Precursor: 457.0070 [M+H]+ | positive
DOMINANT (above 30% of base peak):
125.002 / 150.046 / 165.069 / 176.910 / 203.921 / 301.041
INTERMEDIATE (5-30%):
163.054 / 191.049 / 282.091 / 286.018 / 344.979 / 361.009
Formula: C17H15BrClFN4O3
What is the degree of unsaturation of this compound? 11
Does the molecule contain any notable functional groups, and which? amide, alcohol, aniline nitrogen, benzene ring, imidazole, aryl fluoride, aryl chloride
Which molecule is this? Selumetinib
Which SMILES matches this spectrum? Cn1cnc2c(F)c(Nc3ccc(Br)cc3Cl)c(C(=O)NOCCO)cc21
Instrument: Orbitrap ID-X
Energy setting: 60% (normalized)
